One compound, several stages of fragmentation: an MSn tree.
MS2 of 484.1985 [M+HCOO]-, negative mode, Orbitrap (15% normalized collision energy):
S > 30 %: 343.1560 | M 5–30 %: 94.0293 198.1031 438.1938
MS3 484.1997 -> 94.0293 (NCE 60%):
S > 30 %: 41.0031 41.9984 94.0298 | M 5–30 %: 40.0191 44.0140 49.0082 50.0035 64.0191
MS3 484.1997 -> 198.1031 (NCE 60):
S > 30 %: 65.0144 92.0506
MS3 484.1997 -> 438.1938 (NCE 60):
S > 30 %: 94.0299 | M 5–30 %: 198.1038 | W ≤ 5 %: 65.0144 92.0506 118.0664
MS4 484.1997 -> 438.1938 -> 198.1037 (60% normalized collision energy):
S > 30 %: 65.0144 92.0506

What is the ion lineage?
C27H26N5O4- -(C22H22N4O3)-> C5H4NO-
C27H26N5O4- -(C15H14N2O4)-> C12H12N3-
C27H26N5O4- -(CH2O2)-> C26H24N5O2- -(C14H12N2O2)-> C12H12N3-
FORMULA	C26H25N5O2
SMILES	O=C(Nc1cc(C2CC2)nn1-c1ccccc1)NC(Cn1ccccc1=O)c1ccccc1
